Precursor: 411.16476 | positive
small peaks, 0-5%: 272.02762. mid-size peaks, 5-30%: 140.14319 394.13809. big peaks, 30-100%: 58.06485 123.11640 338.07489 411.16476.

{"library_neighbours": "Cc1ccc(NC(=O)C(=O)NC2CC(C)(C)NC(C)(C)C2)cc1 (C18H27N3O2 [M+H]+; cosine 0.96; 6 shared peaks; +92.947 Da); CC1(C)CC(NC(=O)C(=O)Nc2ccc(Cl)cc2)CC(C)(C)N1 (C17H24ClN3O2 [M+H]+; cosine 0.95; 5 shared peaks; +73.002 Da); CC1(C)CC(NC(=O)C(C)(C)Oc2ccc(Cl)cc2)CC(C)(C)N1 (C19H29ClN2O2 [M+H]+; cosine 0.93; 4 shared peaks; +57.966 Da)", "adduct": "[M+H]+", "formula": "C20H31BrN2O2", "precursor_ion": "C20H32BrN2O2+", "fragments": "338.07489 C16H21BrNO2+; 123.11640 C9H15+; 58.06485 C3H8N+", "smiles": "CC(C)c1ccc(OCC(=O)NC2CC(C)(C)NC(C)(C)C2)c(Br)c1", "instrument": "Orbitrap ID-X", "collision_energy": "20% (normalized)"}
